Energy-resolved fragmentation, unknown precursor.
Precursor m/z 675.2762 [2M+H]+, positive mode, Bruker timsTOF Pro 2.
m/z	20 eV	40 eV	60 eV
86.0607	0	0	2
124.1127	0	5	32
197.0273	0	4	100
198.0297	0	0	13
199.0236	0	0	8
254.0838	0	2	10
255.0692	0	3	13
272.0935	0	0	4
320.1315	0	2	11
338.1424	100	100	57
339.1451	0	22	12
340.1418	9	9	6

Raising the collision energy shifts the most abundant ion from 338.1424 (C17H24NO4S+) to 197.0273 (C9H9O3S+).
fragments	338.1424 C17H24NO4S+; 320.1315 C17H22NO3S+; 255.0692 C12H15O4S+; 197.0273 C9H9O3S+; 124.1127 C8H14N+
formula	C17H23NO4S
smiles	O=C(c1cccc(S(=O)(=O)CC)c1)N1CC(C)OC2(CCC2)C1
